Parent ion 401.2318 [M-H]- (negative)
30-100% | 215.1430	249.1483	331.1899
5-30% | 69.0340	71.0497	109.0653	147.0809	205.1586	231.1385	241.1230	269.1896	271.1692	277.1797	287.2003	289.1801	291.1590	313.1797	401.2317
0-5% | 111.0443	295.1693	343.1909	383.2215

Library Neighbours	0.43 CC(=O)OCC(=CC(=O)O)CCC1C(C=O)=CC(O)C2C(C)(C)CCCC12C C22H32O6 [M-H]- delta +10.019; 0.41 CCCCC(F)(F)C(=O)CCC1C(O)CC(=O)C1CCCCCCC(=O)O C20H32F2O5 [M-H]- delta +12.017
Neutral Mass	402.2406
Candidate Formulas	C17H31FN6O4 (0.0 ppm), C22H33F3O3 (+2.2 ppm), C24H34O5 (-3.8 ppm), C20H30F4N4 (-3.9 ppm), C15H36FN4O5P (-4.1 ppm); 32 CHNOPSFCl formulas within 5 ppm
Formula	C24H34O5
Smiles	CC(CCC(=O)O)C1CCC2C3C(=O)CC4CC(=O)CCC4(C)C3CC(=O)C12C
Name	dehydrocholic acid
Instrument	Orbitrap ID-X
Collision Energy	NCE 45
